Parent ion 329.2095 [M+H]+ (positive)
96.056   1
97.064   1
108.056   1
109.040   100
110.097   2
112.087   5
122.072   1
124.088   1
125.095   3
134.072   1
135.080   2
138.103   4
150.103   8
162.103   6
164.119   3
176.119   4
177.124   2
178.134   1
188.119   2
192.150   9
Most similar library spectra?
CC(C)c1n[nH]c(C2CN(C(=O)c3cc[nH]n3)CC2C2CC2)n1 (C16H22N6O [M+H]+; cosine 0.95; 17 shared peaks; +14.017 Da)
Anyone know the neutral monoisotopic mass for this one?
328.2012
What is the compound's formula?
C17H24N6O
Which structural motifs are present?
amide; pyrrolidine; pyrazole
Q: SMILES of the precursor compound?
Cc1cc(C(=O)N2CC(c3nc(C(C)C)n[nH]3)C(C3CC3)C2)[nH]n1
Identified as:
5-[(3R,4R)-4-cyclopropyl-1-(3-methyl-1H-pyrazole-5-carbonyl)pyrrolidin-3-yl]-3-(propan-2-yl)-1H-1,2,4-triazole
Instrument:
Bruker timsTOF Pro 2
CE:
60 eV
CCS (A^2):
182.3
